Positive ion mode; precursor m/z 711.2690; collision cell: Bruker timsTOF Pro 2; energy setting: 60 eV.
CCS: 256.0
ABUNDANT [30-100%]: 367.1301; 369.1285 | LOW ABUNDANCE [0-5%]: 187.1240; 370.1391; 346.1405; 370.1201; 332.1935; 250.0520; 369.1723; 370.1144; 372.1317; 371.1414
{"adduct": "[2M+Na]+", "neutral_mass": "344.1404", "formula": "C18H21ClN4O", "groups": "amide, benzene ring, piperidine, aryl chloride", "smiles": "Cc1cccc(CC(=O)NC2CCCN(c3cccnn3)C2)c1Cl", "name": "2-(2-chloro-3-methylphenyl)-N-[1-(pyridazin-3-yl)piperidin-3-yl]acetamide"}
